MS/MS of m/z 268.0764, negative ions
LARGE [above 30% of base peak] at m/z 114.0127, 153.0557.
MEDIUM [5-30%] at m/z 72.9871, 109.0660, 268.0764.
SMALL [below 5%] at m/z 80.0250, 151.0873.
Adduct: [M-H]-
Neutral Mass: 269.0834
Formula: C11H15N3O3S
Fragments: 153.0557 C8H9O3-, 114.0127 C3H4N3S-, 109.0660 C7H9O-
Smiles: Cc1nnc(NC(=O)C2CCCCC2C(=O)O)s1
Instrument: Bruker timsTOF Pro 2
Collision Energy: 20/40/60 eV combined
Ccs: 160.3
